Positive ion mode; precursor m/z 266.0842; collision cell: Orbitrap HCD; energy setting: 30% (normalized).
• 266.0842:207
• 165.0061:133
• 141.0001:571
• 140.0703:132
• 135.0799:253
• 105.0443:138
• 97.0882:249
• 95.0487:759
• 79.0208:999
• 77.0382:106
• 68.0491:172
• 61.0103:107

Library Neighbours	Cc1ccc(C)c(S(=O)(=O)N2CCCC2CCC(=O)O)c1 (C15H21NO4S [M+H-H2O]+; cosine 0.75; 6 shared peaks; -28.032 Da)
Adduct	[M+H-H2O]+
Candidate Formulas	C6H12ClF2N9 (+0.9 ppm), C13H17NO4S (-1.2 ppm), C14H10FN5O (+1.9 ppm), C14H18FNS2 (+3.6 ppm); 12 CHNOPSFCl formulas within 5 ppm
Formula	C13H17NO4S
Diagnostic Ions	77.0382 = phenyl
Rdbe	6
Smiles	O=C(O)CC1CCCN(S(=O)(=O)c2ccccc2)C1
